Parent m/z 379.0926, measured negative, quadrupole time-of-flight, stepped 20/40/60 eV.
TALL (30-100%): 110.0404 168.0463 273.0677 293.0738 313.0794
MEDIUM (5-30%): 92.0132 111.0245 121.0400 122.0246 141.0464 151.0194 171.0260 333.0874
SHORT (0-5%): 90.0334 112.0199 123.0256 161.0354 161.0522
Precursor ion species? [M+HCOO]-
Precursor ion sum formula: C15H15F4N2O5-
How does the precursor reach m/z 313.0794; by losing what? CH3FO2
Which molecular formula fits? C14H14F4N2O3
Structural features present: amide, benzene ring, pyrrolidine, trifluoromethyl, aryl fluoride
Q: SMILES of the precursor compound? NC(=O)C1CN(C(=O)COc2ccc(F)cc2)CC1C(F)(F)F
